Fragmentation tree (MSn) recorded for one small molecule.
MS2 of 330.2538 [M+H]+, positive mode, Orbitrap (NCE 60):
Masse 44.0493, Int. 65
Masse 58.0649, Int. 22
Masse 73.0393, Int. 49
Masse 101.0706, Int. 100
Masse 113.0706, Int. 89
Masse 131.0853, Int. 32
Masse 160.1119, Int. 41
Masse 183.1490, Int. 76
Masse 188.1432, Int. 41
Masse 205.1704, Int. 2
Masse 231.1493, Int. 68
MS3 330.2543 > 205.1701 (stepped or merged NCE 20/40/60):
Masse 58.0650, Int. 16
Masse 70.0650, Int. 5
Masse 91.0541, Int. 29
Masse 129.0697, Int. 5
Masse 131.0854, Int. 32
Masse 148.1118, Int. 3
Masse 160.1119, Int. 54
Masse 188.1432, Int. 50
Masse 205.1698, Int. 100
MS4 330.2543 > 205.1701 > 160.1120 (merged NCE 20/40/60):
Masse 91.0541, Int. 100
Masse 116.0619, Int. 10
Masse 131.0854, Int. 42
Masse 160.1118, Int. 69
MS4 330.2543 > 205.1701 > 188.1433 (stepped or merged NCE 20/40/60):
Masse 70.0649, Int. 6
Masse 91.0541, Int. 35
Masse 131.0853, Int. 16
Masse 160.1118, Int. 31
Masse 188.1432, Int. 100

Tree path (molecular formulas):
C20H32N3O+ -(C7H11NO)-> C13H21N2+ -(C2H7N)-> C11H14N+
C20H32N3O+ -(C7H11NO)-> C13H21N2+ -(H3N)-> C13H18N+
FORMULA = C20H31N3O
SMILES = N(CCCN1CCC(c2ccccc2)C1)C(=O)NC1CCCCC1
NAME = 1-cyclohexyl-3-[3-(3-phenylpyrrolidin-1-yl)propyl]urea
